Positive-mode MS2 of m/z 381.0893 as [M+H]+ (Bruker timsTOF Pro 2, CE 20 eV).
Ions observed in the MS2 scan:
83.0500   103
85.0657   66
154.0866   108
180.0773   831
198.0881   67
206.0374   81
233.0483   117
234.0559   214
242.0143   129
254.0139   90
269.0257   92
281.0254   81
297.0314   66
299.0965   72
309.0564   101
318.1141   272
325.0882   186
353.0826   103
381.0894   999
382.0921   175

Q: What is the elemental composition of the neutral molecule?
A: C17H18Cl2N4O2
Q: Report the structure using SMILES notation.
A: Clc1cc(Cl)cc2c1CCCN2C(=O)c1cn(C2CCOCC2)nn1
